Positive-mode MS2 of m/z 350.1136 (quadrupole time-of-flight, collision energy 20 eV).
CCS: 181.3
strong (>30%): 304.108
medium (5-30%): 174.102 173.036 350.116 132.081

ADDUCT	[M+H]+
CANDIDATE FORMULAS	C19H15N3O4 (+0.2 ppm), C11H25ClNO7P (+1.7 ppm), C11H22ClF2N3O3S (+7.1 ppm), C19H15F4NO (-7.6 ppm); 88 CHNOPSFCl formulas within 10 ppm
FORMULA	C19H15N3O4
PRECURSOR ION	C19H16N3O4+
FRAGMENTS	304.108 C18H14N3O2+, 173.036 C9H5N2O2+, 132.081 C9H10N+
SMILES	c1ccc2c(=O)[nH]nc(C(=O)NC3(C(=O)O)Cc4ccccc4C3)c2c1
